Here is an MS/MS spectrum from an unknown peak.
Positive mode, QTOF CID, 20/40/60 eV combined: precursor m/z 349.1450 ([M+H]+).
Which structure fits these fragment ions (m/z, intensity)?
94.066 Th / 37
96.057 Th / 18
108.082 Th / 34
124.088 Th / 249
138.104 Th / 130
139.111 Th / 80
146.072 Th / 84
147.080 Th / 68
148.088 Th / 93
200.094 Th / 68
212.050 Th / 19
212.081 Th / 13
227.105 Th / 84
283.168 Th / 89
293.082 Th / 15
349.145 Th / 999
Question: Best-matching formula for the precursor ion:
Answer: C15H21N6O2S+
Question: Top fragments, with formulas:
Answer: 148.088 C8H10N3+; 146.072 C8H8N3+; 138.104 C7H12N3+; 124.088 C6H10N3+; 108.082 C7H10N+; 94.066 C6H8N+
Question: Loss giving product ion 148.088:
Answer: C7H11N3O2S
Question: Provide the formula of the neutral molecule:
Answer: C15H20N6O2S
Question: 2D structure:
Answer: Cc1nn(C)c2ncc(S(=O)(=O)Nc3cc(C(C)(C)C)n[nH]3)cc12
